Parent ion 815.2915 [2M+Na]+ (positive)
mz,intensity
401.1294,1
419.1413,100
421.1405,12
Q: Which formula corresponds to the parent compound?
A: C22H24N2O3S
Q: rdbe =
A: 12
Q: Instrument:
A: Bruker timsTOF Pro 2
Q: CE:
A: 20/40/60 eV combined
Q: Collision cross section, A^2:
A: 282.3
